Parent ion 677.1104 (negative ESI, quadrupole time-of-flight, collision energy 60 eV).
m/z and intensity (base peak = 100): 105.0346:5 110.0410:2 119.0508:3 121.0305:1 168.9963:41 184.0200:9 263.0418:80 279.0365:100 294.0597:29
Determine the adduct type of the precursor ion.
[2M-H]-
State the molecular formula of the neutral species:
C15H14FNO5S
Which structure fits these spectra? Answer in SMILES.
COc1ccc(CC(=O)O)cc1S(=O)(=O)Nc1cccc(F)c1
